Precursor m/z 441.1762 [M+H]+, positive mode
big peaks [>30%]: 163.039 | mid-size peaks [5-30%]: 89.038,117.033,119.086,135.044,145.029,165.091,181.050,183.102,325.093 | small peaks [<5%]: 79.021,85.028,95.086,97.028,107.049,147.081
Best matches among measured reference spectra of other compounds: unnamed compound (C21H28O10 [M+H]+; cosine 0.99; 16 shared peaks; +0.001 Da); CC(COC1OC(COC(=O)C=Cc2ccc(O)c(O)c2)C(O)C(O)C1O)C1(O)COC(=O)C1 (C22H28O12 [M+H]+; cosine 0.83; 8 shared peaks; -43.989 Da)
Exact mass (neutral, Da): 440.1682
Elemental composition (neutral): C21H28O10
Main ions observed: 325.093 C15H17O8+, 183.102 C10H15O3+, 181.050 C9H9O4+, 165.091 C10H13O2+, 163.039 C9H7O3+, 145.029 C9H5O2+, 135.044 C8H7O2+, 117.033 C8H5O+
Instrument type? Orbitrap ID-X
CE: stepped or merged NCE 15/20/60
